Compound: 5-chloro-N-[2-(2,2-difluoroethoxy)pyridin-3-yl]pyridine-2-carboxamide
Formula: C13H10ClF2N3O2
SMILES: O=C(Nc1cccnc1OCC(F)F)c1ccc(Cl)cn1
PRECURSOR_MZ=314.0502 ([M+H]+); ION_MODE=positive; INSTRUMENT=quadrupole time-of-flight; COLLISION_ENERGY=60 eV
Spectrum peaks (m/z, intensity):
**>30%** 111.9959
**5-30%** 76.0193 / 91.0301 / 119.0251 / 136.0277 / 137.0348
**<5%** 78.0350 / 81.0457 / 92.0376 / 109.0401 / 114.0113
Collision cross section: 167.0
